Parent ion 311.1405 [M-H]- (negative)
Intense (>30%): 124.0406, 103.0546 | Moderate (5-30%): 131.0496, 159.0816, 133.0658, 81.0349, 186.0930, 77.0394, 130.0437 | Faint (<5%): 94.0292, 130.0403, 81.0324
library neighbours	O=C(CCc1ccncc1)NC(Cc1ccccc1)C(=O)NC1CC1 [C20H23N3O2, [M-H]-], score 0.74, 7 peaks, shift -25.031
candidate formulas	C18H20N2O3 (+1.2 ppm), C12H21N6O2P (+4.5 ppm), C11H25N2O6P (+8.8 ppm); 37 CHNOPSFCl formulas within 10 ppm
formula	C18H20N2O3
fragments	131.0496 C9H7O-; 124.0406 C6H6NO2-; 103.0546 C8H7-
smiles	Cc1occc1C(=O)NC(Cc1ccccc1)C(=O)NC1CC1
instrument	Bruker timsTOF Pro 2
collision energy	40 eV
ccs	177.0
